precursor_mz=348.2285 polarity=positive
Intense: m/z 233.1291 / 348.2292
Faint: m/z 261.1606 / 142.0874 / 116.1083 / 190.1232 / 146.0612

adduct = [M+H]+
formula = C19H29N3O3
precursor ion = C19H30N3O3+
smiles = CC1CN(C(=O)NCc2ccccc2CN2CCOCC2)CC(C)O1
instrument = Bruker timsTOF Pro 2
collision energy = 20 eV
ccs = 185.3
